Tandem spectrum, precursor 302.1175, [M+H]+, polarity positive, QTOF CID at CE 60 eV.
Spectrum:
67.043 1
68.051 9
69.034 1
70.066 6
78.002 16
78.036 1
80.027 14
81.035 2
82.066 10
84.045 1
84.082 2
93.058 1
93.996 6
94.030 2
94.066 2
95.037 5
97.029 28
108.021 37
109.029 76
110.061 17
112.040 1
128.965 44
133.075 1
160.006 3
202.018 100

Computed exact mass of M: 301.1096. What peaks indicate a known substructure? 70.066 = pyrrolinium (proline/pyrrolidine immonium). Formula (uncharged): C12H19N3O4S. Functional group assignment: amide; secondary amine; sulfonamide; pyrrolidine; furan. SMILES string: CNS(=O)(=O)c1cc(C(=O)N(C)C2CCNC2)c(C)o1.
